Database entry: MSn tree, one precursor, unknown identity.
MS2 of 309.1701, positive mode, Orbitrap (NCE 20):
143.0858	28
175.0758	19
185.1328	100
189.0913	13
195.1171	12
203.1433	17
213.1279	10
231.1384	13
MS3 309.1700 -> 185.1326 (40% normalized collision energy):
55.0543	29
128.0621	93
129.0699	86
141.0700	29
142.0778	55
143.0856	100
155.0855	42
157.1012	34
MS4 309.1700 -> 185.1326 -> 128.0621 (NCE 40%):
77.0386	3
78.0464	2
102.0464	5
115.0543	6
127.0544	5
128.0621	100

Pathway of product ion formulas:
C17H25O5+ -(C3H8O5)-> C14H17+ -(C4H9)-> C10H8+
Question: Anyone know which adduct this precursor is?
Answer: [M+H]+
Question: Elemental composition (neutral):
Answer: C17H24O5
Question: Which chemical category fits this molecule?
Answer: Lipids and lipid-like molecules > Prenol lipids > Terpene lactones
Question: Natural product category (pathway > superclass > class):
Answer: Terpenoids / Sesquiterpenoids
Question: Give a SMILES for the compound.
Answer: C=C1C(=O)OC2CC(C)=C(C(C)CCCOC(C)=O)C(O)C12
Question: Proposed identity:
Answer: Inulicin
